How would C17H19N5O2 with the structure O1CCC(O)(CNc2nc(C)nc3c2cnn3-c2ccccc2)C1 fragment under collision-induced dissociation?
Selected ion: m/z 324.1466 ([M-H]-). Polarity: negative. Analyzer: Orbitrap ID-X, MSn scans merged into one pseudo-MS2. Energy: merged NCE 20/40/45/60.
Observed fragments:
m/z (Th)	abundance
238.1098	100.0
141.0459	65.2
324.1466	61.8
209.0834	61.7
117.0459	60.1
64.0066	50.8
224.0942	49.3
65.0144	34.6
41.0144	13.6
222.0785	7.2
79.0301	7.1
181.0520	7.1
221.0833	4.3
90.0098	3.0
92.0255	2.7
180.0569	2.6
